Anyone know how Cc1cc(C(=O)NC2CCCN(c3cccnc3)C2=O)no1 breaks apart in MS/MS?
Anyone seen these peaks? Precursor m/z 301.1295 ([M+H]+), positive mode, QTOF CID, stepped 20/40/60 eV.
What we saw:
m/z 78.0337, Int. 8 (C5H4N+)
m/z 79.0415, Int. 7 (C5H5N+)
m/z 96.0445, Int. 9 (C5H6NO+)
m/z 105.0449, Int. 8 (C6H5N2+)
m/z 107.0607, Int. 19 (C6H7N2+)
m/z 119.0608, Int. 10 (C7H7N2+)
m/z 120.0675, Int. 6
m/z 121.0398, Int. 6 (C6H5N2O+)
m/z 147.0922, Int. 100 (C9H11N2+)
m/z 175.0872, Int. 11 (C10H11N2O+)
m/z 218.0928, Int. 21 (C11H12N3O2+)
m/z 301.1298, Int. 68 (C15H17N4O3+)
CCS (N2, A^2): 173.6
